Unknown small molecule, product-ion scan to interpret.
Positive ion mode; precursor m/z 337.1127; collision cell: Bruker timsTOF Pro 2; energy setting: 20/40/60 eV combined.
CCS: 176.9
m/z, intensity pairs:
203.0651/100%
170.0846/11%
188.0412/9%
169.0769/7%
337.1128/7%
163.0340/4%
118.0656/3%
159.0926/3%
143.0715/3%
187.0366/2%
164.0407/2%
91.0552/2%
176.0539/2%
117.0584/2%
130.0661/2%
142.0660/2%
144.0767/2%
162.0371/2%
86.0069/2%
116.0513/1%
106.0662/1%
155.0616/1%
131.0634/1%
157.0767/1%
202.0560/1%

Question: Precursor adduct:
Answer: [M+H]+
Question: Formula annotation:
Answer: C18H16N4OS
Question: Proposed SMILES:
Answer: Cc1ccccc1Nc1nc(Cn2ccc(C)c(C#N)c2=O)cs1
